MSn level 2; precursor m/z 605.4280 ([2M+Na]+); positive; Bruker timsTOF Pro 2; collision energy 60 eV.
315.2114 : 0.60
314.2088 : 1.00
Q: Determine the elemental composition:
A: C18H29NO2
Q: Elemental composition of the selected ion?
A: C36H58N2NaO4+
Q: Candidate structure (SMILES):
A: N(C(=O)CC1CC2CCC1C2)C1CC(OCC)C12CCC2
